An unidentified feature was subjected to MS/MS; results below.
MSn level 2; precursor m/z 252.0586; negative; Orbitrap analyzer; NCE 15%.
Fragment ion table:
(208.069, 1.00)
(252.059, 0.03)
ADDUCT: [M-H]-
FORMULA: C11H9F2N3O2
GROUPS: carboxylic acid, pyrazole, pyrimidine
SMILES: n1c(C2CC2)cc(C(F)F)n2nc(C(=O)O)cc12
NAME: 5-cyclopropyl-7-(difluoromethyl)pyrazolo[1,5-a]pyrimidine-2-carboxylic acid
